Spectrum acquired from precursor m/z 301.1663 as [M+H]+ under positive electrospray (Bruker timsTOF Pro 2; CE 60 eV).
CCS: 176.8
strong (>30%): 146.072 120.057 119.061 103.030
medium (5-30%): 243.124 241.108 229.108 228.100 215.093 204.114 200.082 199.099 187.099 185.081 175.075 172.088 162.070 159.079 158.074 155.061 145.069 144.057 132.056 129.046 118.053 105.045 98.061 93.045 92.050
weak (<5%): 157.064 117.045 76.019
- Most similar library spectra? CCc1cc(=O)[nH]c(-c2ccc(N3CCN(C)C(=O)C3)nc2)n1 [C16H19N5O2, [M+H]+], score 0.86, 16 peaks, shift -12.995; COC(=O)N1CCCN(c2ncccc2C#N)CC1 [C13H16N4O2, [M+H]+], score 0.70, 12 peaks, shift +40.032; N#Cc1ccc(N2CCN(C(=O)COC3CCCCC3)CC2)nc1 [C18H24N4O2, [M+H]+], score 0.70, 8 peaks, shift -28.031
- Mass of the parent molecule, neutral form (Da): 300.1586
- Formula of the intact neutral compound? C16H20N4O2
- Connectivity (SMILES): C1COCC(C)N1c1ccc(-c2nc(CC)cc(=O)[nH]2)cn1
